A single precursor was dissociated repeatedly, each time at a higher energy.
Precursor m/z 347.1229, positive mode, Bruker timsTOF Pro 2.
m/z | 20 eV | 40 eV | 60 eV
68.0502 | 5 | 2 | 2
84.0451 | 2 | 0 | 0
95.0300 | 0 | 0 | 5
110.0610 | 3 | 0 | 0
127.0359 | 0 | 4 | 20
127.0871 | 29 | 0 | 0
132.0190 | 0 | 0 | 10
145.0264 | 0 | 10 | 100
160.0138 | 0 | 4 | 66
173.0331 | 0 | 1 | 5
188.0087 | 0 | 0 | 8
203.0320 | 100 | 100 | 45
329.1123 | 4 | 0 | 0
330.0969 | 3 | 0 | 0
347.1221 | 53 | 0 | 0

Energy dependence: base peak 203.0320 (C9H6F3O2+) at low CE -> 145.0264 (C7H4F3+) at high CE.
Adduct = [M+H]+
Fragments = 203.0320 C9H6F3O2+; 160.0138 C7H3F3O+; 145.0264 C7H4F3+; 127.0871 C6H11N2O+; 127.0359 C7H5F2+
Formula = C15H17F3N2O4
Smiles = COc1cc(C(F)(F)F)ccc1C(=O)N1CC(O)C(CC(N)=O)C1
